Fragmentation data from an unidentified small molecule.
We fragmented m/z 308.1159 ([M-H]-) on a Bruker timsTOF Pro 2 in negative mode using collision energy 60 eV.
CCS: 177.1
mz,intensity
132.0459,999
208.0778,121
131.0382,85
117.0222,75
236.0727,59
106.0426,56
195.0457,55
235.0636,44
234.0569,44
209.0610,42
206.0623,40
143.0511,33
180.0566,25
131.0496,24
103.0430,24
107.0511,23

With [M-H]- as the ion type, we get M = 308.1159 + 1.0073 = 309.1232.
Note: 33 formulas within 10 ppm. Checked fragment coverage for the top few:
C16H15N5O2 +1.9 ppm, 100%
C11H16ClN9 +4.7 ppm, 99%
C11H15F4N5O +6.2 ppm, 97%
Both C16H15N5O2 and C11H16ClN9 annotate the same product ions, yet the formula is C16H15N5O2 (+1.9 ppm, RDBE 12).
Top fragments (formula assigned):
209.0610 C14H9O2-, loss of C2H5N5
208.0778 C14H10NO-, loss of C2H4N4O
206.0623 C14H8NO-, loss of C2H6N4O
132.0459 C8H6NO-, loss of C8H8N4O
Which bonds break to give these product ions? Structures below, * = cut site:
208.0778 *c1cccc(NC(=O)c2ccc(*)cc2C)c1
206.0623 *c1cccc(NC(=O)c2ccc(*)cc2C)c1
132.0459 *NC(=O)c1ccc(*)cc1C
Everything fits c1c(NC(=O)c2ccc(OC)cc2C)cccc1-c1nnn[nH]1, a C16H15N5O2 molecule.
